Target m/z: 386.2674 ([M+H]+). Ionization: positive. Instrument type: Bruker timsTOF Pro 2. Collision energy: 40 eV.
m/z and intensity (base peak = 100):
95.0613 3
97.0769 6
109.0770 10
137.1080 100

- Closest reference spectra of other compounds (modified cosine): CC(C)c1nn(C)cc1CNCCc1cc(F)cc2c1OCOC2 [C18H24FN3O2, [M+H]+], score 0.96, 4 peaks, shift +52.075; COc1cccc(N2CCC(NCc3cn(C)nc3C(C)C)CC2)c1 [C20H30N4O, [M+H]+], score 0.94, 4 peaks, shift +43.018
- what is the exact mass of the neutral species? 385.2590
- Possible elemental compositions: C20H31N7O (+2.9 ppm), C25H33F2N (+5.2 ppm), C17H37F2N3O2S (+6.9 ppm), C21H36FNO4 (-7.0 ppm), C22H40ClNS (+8.1 ppm); 26 CHNOPSFCl formulas within 10 ppm
- What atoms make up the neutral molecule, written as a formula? C20H31N7O
- Can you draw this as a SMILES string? Cc1nc(C(=O)N(C)Cc2cn(C)nc2C(C)C)nc(N2CCC(N)C2)c1C
